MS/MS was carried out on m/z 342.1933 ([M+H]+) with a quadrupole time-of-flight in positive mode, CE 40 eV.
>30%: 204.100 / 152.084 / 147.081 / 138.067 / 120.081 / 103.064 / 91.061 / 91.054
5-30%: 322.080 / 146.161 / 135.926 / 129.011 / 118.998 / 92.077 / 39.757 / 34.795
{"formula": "C18H23N5O2", "smiles": "Cc1cc(NC(=O)NC(Cc2ccccc2)C(=O)NC2CC2)n(C)n1"}
